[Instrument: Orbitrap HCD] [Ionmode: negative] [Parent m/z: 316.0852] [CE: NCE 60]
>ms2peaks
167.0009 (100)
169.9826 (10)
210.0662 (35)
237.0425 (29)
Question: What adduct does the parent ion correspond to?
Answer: [M-H]-
Question: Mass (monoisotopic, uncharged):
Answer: 317.0931
Question: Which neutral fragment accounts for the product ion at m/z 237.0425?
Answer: C5H5N
Question: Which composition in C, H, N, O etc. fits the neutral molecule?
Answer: C16H16ClN3O2
Question: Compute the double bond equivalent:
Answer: 10
Question: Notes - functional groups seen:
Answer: amide, benzene ring, pyridine, aryl chloride
Question: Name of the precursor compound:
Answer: N-[5-(butyrylamino)-2-chlorophenyl]isonicotinamide
Question: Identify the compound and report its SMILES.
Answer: CCCC(=O)Nc1ccc(Cl)c(NC(=O)c2ccncc2)c1
